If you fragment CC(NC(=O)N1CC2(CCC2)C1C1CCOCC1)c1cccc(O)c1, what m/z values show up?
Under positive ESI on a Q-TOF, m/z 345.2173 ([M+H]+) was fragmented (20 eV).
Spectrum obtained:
Abundant: 121.0653	182.1545 | Less abundant: 83.0499	93.0704	119.0862	121.1018	135.1174	147.1173	164.1437	165.1279	181.0978	193.0977	208.1339	225.1605	345.2178 | Low abundance: 91.0549	95.0860	105.0704	190.1236
